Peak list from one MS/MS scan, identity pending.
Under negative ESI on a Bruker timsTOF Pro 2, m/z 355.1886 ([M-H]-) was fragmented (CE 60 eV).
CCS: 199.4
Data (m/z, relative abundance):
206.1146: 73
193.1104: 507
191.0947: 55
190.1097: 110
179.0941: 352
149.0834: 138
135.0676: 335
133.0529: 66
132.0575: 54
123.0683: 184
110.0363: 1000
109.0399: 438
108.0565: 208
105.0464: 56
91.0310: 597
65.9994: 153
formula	C18H24N6O2
smiles	O=C(NC1CCCN(c2cc(N3CCOCC3)ncn2)C1)c1ccc[nH]1
name	N-{1-[6-(morpholin-4-yl)pyrimidin-4-yl]piperidin-3-yl}-1H-pyrrole-2-carboxamide
